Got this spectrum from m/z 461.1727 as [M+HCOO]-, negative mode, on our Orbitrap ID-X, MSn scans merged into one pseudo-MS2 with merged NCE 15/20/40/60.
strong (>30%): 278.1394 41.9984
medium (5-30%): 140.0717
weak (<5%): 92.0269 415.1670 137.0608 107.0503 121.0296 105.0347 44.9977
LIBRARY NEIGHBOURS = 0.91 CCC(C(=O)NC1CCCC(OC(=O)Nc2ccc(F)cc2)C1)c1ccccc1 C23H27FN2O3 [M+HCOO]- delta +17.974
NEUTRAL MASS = 416.1748
FORMULA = C22H25FN2O5
PRECURSOR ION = C23H26FN2O7-
GROUPS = amide, methoxy, carbamate, benzene ring, aryl fluoride
SMILES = C1(OC(=O)Nc2ccc(F)cc2)CCCC(NC(=O)c2ccc(OC)cc2OC)C1
